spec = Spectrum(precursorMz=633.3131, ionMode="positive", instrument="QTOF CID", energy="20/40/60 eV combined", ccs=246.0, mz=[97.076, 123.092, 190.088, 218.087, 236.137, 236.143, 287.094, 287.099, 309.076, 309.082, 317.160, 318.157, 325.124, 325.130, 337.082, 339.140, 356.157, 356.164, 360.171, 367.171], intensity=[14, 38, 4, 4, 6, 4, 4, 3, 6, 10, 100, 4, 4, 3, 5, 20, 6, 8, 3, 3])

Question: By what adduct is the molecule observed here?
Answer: [2M+H]+
Question: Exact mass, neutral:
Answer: 316.1535
Question: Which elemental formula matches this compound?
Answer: C16H20N4O3
Question: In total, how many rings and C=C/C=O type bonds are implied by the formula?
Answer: 9
Question: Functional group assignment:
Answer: urea; benzene ring; pyrazole
Question: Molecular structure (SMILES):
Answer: Cc1c(C(C)NC(=O)NCc2ccc3c(c2)OCO3)cnn1C
Question: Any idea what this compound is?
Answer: 3-[(1,3-dioxaindan-5-yl)methyl]-1-[1-(1,5-dimethyl-1H-pyrazol-4-yl)ethyl]urea
